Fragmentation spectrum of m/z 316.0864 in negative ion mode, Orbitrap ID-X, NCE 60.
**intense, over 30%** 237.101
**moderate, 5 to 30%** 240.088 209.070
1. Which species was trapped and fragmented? [M-H]-
2. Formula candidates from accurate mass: C12H17FN3O4P (-1.2 ppm), C7H18ClFN7O2P (+1.5 ppm), C14H15N5O2S (-3.1 ppm); 26 CHNOPSFCl formulas within 5 ppm
3. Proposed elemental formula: C14H15N5O2S
4. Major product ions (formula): 237.101 C13H11N5-, 209.070 C11H7N5-
5. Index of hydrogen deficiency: 10
6. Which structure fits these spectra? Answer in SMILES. n1cnc2c(ncn2CC)c1Nc1ccc(S(C)(=O)=O)cc1
7. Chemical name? 9-ethyl-N-(4-methanesulfonylphenyl)-9H-purin-6-amine
